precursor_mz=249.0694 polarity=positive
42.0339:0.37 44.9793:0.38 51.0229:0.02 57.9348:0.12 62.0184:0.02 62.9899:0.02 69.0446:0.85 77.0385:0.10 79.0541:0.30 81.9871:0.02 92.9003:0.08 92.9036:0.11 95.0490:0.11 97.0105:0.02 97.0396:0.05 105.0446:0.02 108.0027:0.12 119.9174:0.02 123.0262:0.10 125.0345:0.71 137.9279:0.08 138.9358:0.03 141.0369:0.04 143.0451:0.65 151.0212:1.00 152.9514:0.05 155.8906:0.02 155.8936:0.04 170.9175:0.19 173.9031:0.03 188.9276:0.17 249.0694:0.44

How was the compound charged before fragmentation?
[M+H]+
If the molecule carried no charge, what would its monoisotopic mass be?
248.0619
Write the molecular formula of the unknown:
C12H12N2O2S
Looking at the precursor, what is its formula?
C12H13N2O2S+
Class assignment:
Organic oxygen compounds > Organooxygen compounds > Carbonyl compounds
Structure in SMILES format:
c1(SC)ccc(C(=O)c2[nH]c(=O)[nH]c2C)cc1
Name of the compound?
Enoximone
MS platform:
Orbitrap ID-X, MSn scans merged into one pseudo-MS2
Which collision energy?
NCE 20/30/40/60 merged
